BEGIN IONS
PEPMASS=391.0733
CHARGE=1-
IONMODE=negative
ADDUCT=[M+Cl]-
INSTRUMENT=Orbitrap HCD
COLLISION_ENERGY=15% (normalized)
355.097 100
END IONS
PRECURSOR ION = C18H17Cl2N4O2-
NEUTRAL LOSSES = ClH (hydrogen chloride) to 355.097
FORMULA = C18H17ClN4O2
GROUPS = amide, methoxy, benzene ring, aryl chloride
SMILES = COc1cc(Cl)cc(C(=O)NCCc2nc(-c3ccccc3)n[nH]2)c1
